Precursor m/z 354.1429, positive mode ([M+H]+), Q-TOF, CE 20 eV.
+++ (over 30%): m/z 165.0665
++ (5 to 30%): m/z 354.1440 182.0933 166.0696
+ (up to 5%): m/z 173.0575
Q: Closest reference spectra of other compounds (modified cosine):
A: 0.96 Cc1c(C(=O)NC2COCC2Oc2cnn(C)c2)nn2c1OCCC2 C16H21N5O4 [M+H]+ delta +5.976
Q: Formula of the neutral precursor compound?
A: C17H18F3N3O2
Q: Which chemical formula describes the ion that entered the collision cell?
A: C17H19F3N3O2+
Q: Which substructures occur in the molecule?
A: amide, benzene ring, pyrazole, trifluoromethyl
Q: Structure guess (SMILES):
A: Cc1c(C(=O)NC(C)(c2ccccc2)C(F)(F)F)nn2c1OCCC2
Q: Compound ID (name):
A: 3-methyl-N-(1,1,1-trifluoro-2-phenylpropan-2-yl)-5H,6H,7H-pyrazolo[3,2-b][1,3]oxazine-2-carboxamide
